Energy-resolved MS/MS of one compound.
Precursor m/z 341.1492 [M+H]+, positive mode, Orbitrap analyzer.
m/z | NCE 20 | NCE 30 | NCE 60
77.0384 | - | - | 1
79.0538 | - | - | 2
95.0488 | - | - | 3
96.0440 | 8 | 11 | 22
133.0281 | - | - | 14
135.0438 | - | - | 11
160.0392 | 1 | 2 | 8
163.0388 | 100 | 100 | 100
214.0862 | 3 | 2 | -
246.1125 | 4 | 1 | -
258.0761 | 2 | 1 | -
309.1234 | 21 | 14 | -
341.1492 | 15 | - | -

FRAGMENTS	309.1234 C18H17N2O3+; 163.0388 C9H7O3+; 135.0438 C8H7O2+; 133.0281 C8H5O2+; 96.0440 C5H6NO+
FORMULA	C19H20N2O4
SMILES	COC(=O)c1ccccc1C(=O)N1CCC(Oc2cccnc2)CC1
